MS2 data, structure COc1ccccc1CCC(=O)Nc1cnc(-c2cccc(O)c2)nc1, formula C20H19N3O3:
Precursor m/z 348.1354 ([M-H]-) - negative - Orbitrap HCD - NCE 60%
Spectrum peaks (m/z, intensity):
41.998: 10 [CNO-]; 118.029: 15; 159.056: 22; 171.056: 3 [C10H7N2O-]
186.066: 100 [C10H8N3O-]; 187.050: 4; 226.061: 18 [C12H8N3O2-]; 286.098: 3 [C18H12N3O-]
